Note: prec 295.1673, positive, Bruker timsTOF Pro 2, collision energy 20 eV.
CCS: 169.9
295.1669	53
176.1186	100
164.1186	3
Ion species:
[M+H]+
Neutral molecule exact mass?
294.1593
Neutral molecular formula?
C16H18N6
Number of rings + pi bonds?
11
Predicted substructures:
nitrile, pyridine, pyrrolidine
Top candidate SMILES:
C1CCC(c2ccc(N(C)C)nn2)N1c1ncccc1C#N
Name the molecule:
2-{2-[6-(dimethylamino)pyridazin-3-yl]pyrrolidin-1-yl}pyridine-3-carbonitrile
